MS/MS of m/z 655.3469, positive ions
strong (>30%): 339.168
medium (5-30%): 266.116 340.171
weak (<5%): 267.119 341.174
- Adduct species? [2M+Na]+
- What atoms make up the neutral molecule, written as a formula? C18H24N2O3
- From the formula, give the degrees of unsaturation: 8
- Report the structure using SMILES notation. CNC(=O)CC1(O)CCCN(C(=O)c2ccc3c(c2)CCC3)C1
- Which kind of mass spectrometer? Bruker timsTOF Pro 2
- Collision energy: stepped 20/40/60 eV
- CCS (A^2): 256.0
